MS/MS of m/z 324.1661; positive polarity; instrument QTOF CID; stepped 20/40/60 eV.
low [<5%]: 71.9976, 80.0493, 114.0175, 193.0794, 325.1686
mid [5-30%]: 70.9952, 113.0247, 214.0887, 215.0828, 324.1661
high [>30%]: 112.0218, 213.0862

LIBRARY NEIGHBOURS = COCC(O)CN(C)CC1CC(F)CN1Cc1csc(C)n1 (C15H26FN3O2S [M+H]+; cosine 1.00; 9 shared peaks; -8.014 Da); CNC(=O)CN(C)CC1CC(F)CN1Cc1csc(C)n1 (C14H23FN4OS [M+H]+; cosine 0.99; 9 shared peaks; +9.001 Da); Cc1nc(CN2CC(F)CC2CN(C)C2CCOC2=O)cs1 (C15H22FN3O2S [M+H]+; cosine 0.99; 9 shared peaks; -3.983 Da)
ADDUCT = [M+H]+
FORMULA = C15H22FN5S
SMILES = Cc1nc(CN2CC(F)CC2CN(C)Cc2cc[nH]n2)cs1
